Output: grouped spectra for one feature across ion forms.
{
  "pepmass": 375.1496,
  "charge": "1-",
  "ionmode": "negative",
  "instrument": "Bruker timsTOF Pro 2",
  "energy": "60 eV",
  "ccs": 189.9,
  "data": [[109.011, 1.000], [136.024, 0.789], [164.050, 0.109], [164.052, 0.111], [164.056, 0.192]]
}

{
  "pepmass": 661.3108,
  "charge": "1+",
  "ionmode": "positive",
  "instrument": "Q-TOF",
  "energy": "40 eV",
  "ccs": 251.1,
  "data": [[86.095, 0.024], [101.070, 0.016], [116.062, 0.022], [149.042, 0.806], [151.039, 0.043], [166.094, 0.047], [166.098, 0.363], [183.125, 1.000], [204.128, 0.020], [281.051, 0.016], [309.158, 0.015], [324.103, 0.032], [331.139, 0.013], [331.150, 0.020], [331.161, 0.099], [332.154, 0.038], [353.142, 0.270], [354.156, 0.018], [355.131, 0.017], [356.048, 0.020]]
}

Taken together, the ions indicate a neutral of 330.1514 from 375.1496 as [M+HCOO]-, 330.1518 from 661.3108 as [2M+H]+.
Which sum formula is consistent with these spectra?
C17H22N4OS
Interpreted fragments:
from the [M+HCOO]- precursor, 136.024 C7H6NS-; 109.011 C6H5S-
Translate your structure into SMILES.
Cc1[nH]ncc1CCCNC(=O)NC1CCSc2ccccc21
